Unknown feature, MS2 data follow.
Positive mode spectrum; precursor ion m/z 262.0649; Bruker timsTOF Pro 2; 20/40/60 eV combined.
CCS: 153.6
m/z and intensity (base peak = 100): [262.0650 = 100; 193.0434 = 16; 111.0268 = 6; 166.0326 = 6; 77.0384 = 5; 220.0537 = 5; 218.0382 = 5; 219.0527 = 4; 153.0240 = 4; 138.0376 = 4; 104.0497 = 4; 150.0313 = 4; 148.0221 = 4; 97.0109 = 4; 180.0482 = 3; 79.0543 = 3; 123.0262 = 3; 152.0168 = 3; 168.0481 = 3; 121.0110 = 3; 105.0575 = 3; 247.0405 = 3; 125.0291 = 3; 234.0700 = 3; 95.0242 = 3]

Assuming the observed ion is [M+H]+, M is 262.0649 - 1.0073 = 261.0576 Da.
31 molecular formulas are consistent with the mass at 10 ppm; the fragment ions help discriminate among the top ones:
C12H11N3O2S +1.6 ppm, 92%
C9H12FN3O3S -2.7 ppm, 81%
C10H16NO3PS -4.7 ppm, 63%
C7H12ClN7S +4.9 ppm, 81%
Result: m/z 234.0700 explained (C11H12N3OS+, C12H11N3O2S); not explained (C7H12ClN7S).
best_formula=C12H11N3O2S ppm_error=+1.6 rdbe=9
Interpreting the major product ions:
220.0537 C10H10N3OS+, loss of C2H2O
218.0382 C10H8N3OS+, loss of C2H4O
193.0434 C9H9N2OS+, loss of C3H3NO
Verdict: c1(-c2nc3sc(C)c(CC)c3c(=O)[nH]2)ccon1 (formula C12H11N3O2S).
